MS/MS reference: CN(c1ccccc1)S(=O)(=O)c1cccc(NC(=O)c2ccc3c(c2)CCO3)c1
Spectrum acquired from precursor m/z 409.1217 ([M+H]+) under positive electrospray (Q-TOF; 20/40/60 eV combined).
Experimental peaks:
79.055 (0.057) = C6H7+
91.055 (0.043) = C7H7+
95.087 (0.027)
99.093 (0.039)
106.065 (0.440) = C7H8N+
107.073 (1.000) = C7H9N+
119.048 (0.075) = C8H7O+
122.061 (0.053) = C7H8NO+
123.064 (0.058)
133.102 (0.031)
147.044 (0.299) = C9H7O2+
148.089 (0.044)
149.061 (0.030) = C9H9O2+
161.132 (0.021)
168.138 (0.024)
179.116 (0.031)
203.144 (0.028)
CCS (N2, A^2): 204.4
